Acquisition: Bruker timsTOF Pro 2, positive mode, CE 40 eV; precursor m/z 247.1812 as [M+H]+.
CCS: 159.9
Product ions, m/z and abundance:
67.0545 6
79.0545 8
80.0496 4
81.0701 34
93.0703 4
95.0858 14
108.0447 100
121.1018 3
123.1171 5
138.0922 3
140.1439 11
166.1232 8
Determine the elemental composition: C15H22N2O. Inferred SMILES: Cc1[nH]ccc1C(=O)N1CCC2(CCCC2)CC1.
